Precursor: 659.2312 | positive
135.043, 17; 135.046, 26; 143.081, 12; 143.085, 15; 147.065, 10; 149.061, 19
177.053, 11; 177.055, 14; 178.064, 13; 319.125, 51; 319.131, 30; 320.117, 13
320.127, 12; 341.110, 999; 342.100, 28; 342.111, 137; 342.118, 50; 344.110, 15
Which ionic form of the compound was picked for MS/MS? [2M+Na]+. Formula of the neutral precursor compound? C16H18N2O5. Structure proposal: CCN(C(=O)CCc1ccc2c(c1)OCO2)C1CC(=O)NC1=O. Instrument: Bruker timsTOF Pro 2. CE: stepped 20/40/60 eV. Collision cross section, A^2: 224.9.
